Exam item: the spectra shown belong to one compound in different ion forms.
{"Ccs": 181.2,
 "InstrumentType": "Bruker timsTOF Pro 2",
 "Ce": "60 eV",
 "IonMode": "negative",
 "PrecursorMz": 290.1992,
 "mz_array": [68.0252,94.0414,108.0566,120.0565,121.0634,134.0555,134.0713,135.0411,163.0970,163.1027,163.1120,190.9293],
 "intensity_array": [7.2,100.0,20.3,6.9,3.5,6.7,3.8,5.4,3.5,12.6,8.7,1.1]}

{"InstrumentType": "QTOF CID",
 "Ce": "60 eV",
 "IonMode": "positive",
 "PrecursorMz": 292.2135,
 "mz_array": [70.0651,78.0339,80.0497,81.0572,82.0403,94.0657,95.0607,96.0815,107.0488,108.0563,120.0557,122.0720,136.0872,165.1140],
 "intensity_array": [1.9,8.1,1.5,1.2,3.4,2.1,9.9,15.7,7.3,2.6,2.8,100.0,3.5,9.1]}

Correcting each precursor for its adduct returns 291.2065 from 290.1992 as [M-H]-, 291.2062 from 292.2135 as [M+H]+.
1. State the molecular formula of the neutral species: C15H25N5O
2. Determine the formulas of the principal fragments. from the [M-H]- precursor, 134.0713 C7H8N3-, 120.0565 C6H6N3-, 108.0566 C5H6N3-, 94.0414 C4H4N3-, 68.0252 C2H2N3-
3. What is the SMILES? CC1CCCCN1C(=O)CN1CCC(c2nnc[nH]2)CC1
4. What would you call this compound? 1-(2-methylpiperidin-1-yl)-2-[4-(4H-1,2,4-triazol-3-yl)piperidin-1-yl]ethan-1-one
